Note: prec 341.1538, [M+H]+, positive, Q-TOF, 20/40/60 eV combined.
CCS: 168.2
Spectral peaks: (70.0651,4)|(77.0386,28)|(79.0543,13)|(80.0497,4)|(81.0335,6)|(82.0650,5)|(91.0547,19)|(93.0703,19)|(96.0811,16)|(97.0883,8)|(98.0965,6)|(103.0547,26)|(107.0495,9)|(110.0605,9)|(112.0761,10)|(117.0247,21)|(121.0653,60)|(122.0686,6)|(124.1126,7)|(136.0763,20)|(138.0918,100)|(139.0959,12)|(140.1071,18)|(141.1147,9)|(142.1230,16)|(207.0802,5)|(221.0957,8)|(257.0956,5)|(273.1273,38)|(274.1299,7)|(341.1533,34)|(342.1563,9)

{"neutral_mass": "340.1457", "formula": "C16H24N2O4S", "smiles": "O=S(=O)(N1CCCC1c1ccco1)N1CCCOC2CCCC21"}
